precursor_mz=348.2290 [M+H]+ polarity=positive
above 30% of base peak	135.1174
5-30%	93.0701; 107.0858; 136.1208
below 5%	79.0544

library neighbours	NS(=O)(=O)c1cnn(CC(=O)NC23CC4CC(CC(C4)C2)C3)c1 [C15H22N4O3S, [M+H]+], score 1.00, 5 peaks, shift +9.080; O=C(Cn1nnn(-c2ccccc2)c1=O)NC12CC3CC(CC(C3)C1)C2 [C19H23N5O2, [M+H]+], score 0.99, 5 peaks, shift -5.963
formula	C19H29N3O3
smiles	CC(NC(=O)C1CCCN1C(=O)C12CC3CC(CC(C3)C1)C2)C(N)=O
name	2-{[1-(adamantane-1-carbonyl)pyrrolidin-2-yl]formamido}propanamide
instrument	Bruker timsTOF Pro 2
collision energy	60 eV
ccs	187.8
